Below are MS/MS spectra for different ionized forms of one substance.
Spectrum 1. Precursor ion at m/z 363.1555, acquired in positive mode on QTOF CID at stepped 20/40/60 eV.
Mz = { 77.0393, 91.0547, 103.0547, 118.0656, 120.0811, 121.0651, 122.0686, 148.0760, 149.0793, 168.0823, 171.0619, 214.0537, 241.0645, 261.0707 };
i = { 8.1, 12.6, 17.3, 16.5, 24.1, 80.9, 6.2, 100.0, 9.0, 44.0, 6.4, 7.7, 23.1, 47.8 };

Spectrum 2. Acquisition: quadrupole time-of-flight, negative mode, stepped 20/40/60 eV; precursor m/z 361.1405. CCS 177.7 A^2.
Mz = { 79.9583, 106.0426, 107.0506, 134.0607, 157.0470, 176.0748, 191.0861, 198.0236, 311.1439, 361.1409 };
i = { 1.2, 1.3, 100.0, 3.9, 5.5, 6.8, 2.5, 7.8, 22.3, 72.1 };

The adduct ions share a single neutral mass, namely 362.1482 from 363.1555 as [M+H]+, 362.1478 from 361.1405 as [M-H]-.
formula	C16H24F2N2O3S
fragments	from the [M+H]+ precursor, 261.0707 C10H14FN2O3S+; 168.0823 C9H11FNO+; 148.0760 C9H10NO+; 121.0651 C8H9O+; 120.0811 C8H10N+
name	N-({2-[2-(difluoromethoxy)phenyl]ethyl}sulfamoyl)-N-methylcyclohexanamine
smiles	C1CCCC(N(C)S(=O)(=O)NCCc2ccccc2OC(F)F)C1
